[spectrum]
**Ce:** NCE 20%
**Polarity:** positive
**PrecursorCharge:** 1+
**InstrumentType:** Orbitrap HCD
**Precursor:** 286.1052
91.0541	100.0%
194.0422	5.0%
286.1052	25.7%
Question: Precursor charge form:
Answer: [M+H]+
Question: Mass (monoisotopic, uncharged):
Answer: 285.0977
Question: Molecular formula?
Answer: C14H14F3NO2
Question: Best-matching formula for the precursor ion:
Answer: C14H15F3NO2+
Question: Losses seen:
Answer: C7H8 (toluene) to 194.0422
Question: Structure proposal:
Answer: C1N(Cc2ccccc2)CC2(C(F)(F)F)CC12C(=O)O
